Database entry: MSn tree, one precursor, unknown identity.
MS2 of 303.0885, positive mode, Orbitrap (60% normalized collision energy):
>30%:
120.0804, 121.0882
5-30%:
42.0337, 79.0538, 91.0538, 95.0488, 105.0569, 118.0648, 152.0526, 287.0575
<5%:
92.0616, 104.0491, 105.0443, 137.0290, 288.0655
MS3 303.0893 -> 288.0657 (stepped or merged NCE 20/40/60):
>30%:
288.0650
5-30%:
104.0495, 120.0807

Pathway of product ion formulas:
C12H14F3N4S+ -(CH3)-> C11H11F3N4S+
1. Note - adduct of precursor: [M+H]+
2. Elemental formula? C12H13F3N4S
3. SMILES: CN(C)c1cccc(-n2c(C(F)(F)F)nn(C)c2=S)c1
